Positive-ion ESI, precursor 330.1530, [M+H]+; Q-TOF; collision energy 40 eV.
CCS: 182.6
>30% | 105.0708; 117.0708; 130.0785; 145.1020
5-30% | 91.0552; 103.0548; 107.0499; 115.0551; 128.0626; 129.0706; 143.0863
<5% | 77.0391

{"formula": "C19H23NO2S", "smiles": "Cc1ccccc1C1CC(NCc2ccc(S(C)(=O)=O)cc2)C1"}
